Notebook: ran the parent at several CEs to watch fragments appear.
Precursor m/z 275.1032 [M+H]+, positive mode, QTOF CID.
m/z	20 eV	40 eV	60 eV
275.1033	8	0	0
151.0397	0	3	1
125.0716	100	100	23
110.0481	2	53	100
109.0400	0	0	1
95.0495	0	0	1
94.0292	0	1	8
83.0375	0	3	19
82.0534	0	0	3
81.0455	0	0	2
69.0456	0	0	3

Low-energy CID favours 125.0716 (C6H9N2O+), whereas high-energy CID favours 110.0481 (C5H6N2O+).
For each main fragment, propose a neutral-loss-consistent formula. 125.0716 C6H9N2O+, 110.0481 C5H6N2O+
Determine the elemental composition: C14H14N2O4
SMILES: COc1ccc(C(=O)Nc2cnccc2OC)c(O)c1
